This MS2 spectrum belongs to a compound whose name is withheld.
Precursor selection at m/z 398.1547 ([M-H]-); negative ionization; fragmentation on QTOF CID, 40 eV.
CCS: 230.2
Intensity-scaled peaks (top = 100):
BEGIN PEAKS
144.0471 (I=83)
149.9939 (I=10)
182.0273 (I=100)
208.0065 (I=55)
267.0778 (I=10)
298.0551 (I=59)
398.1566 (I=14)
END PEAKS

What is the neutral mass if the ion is [M-H]-? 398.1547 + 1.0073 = 399.1620 Da.
The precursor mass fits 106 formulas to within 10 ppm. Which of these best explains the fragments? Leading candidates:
C13H27ClFN7O2S +0.1 ppm, 100%
C21H25N3O3S +0.8 ppm, 100%
C14H25N9OS2 -0.9 ppm, 100%
C13H21N9O6 +1.2 ppm, 100%
C16H26ClN7OS +2.9 ppm, 100%
Fragment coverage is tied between C21H25N3O3S and C13H21N9O6; the assignment is C21H25N3O3S (+0.8 ppm, RDBE 11).
Fragment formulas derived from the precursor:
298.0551 C16H12NO3S-, loss of C5H12N2
208.0065 C9H6NO3S-, loss of C12H18N2
182.0273 C8H8NO2S-, loss of C13H16N2O
144.0471 C9H6NO-, loss of C12H18N2O2S
Identified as CN1CCN(C(C(=O)Nc2ccc3c(c2)S(=O)(=O)CC3)c2ccccc2)CC1 (molecular formula C21H25N3O3S).
